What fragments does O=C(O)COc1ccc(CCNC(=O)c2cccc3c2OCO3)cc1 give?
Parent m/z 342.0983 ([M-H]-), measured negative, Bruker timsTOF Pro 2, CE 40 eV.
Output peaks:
# dominant (above 30% of base peak)
164.0350 [C8H6NO3-]; 284.0935 [C16H14NO4-]
# intermediate (5-30%)
109.0294 [C6H5O2-]; 152.0351 [C7H6NO3-]; 162.0565 [C9H8NO2-]
# minor (below 5%)
91.0190 [C6H3O-]; 93.0341 [C6H5O-]; 106.0420 [C7H6O-]; 118.0299 [C7H4NO-]; 121.0298 [C7H5O2-]; 136.0399 [C7H6NO2-]; 148.0772 [C9H10NO-]; 165.0441 [C8H7NO3-]; 283.0837 [C16H13NO4-]
CCS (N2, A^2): 178.3
